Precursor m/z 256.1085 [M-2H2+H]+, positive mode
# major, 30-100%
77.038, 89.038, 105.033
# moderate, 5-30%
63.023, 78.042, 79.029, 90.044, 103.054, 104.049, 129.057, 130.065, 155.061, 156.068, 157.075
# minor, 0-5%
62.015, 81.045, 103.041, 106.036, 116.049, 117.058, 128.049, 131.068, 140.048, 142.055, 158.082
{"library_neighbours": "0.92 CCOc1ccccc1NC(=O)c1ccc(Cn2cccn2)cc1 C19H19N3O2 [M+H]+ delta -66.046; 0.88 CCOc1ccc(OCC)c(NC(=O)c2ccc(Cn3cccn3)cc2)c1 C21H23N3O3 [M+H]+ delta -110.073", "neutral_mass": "259.1321", "formula": "C14H17N3O2", "smiles": "n1c(-c2ccc(O)cc2)noc1C1(N)CCCCC1", "name": "4-[5-(1-aminocyclohexyl)-1,2,4-oxadiazol-3-yl]phenol", "instrument": "Bruker timsTOF Pro 2", "collision_energy": "60 eV", "ccs": "161.1"}
